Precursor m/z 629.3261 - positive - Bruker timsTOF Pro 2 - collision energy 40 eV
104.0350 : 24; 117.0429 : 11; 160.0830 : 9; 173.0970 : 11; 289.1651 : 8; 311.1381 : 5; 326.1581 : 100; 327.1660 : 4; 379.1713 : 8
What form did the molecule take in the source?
[2M+Na]+
Which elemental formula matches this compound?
C15H21N5O2
Which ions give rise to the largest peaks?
326.1581 C15H21N5NaO2+, 117.0429 C5H6N2Na+
Proposed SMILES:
Cc1nn(C)c(C)c1OCC(=O)N1CCCC1c1ncc[nH]1
